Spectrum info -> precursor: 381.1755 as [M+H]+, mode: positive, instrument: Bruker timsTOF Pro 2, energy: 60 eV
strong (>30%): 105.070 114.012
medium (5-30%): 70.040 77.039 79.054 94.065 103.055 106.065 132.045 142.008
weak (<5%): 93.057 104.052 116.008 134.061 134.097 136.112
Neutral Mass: 380.1671
Precursor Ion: C21H25N4OS+
Diagnostic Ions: 77.039 = phenyl
Formula: C21H24N4OS
Groups: amide; thioether; benzene ring
Smiles: n1ncn(C(C)c2ccccc2)c1SCC(=O)N(c1ccccc1)C(C)C
Name: N-phenyl-2-{[4-(1-phenylethyl)-4H-1,2,4-triazol-3-yl]sulfanyl}-N-(propan-2-yl)acetamide
